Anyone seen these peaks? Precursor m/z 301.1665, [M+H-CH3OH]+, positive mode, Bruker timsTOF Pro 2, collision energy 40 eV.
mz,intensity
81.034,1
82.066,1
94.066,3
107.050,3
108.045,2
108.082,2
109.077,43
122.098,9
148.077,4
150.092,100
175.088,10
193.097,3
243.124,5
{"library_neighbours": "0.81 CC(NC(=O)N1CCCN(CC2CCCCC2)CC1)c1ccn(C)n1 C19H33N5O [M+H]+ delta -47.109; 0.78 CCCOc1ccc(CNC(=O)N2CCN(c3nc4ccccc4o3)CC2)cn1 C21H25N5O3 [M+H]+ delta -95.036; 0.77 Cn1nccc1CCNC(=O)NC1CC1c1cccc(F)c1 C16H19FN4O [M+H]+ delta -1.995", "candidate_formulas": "C9H26ClFN8O2 (+0.9 ppm), C14H25FN4O4 (-1.6 ppm), C17H24N4O3 (+1.8 ppm), C12H25ClN8O (+4.4 ppm), C11H25N8O2P (+4.9 ppm); 26 CHNOPSFCl formulas within 10 ppm", "formula": "C17H24N4O3", "groups": "methoxy; urea; pyrrolidine; furan; pyrazole", "smiles": "COCc1ccc(C2CCCN2C(=O)NCCc2ccnn2C)o1"}
